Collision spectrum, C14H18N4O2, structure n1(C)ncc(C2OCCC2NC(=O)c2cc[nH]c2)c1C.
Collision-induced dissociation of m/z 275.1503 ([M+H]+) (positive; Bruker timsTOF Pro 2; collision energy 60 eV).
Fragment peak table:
# Big peaks (>30%)
94.029 [C5H4NO+]
# Mid-size peaks (5-30%)
95.061 [C5H7N2+] / 109.077 [C6H9N2+] / 123.093 [C7H11N2+]
# Small peaks (<5%)
77.039 / 80.050 [C5H6N+] / 94.066 [C6H8N+] / 97.076 [C5H9N2+] / 106.066 [C7H8N+] / 121.077 [C7H9N2+] / 131.061 [C8H7N2+] / 132.069 [C8H8N2+] / 135.093 [C8H11N2+] / 137.095 / 147.093 [C9H11N2+] / 148.087 [C8H10N3+]
CCS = 166.7
